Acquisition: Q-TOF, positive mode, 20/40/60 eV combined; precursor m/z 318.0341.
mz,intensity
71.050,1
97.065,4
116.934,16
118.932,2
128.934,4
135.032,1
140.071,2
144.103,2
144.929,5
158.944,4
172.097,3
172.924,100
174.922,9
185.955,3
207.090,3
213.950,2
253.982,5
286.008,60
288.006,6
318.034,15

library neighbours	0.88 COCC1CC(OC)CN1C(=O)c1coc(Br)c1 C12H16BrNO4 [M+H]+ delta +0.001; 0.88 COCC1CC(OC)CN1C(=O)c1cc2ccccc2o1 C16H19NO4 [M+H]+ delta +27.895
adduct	[M+H]+
formula	C12H16BrNO4
fragments	286.008 C11H13BrNO3+, 253.982 C10H9BrNO2+, 172.924 C5H2BrO2+, 144.929 C4H2BrO+, 116.934 C3H2Br+
rdbe	5
smiles	COCC1CC(OC)CN1C(=O)c1occc1Br
name	(2S,4R)-1-(3-bromofuran-2-carbonyl)-4-methoxy-2-(methoxymethyl)pyrrolidine
